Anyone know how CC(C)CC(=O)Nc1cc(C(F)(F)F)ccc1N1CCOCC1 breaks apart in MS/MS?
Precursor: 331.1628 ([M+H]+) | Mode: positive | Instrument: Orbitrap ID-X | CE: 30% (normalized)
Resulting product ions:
{57.0696, 1.00} <C4H9+>
{85.0645, 0.98} <C5H9O+>
{247.1053, 0.38} <C11H14F3N2O+>
{331.1629, 0.30} <C16H22F3N2O2+>
{98.0960, 0.05}
{256.0819, 0.04} <C12H11F3N2O+>
{313.1521, 0.04} <C16H20F3N2O+>
{222.1102, 0.03}
